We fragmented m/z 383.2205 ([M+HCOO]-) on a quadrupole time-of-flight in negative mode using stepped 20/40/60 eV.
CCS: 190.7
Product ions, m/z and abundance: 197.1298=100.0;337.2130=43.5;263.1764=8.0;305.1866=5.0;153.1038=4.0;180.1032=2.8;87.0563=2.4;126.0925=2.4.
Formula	C18H30N2O4
Smiles	COC(=O)CC1(NC(=O)C(C)NC(=O)C2CCCCC2)CCCC1
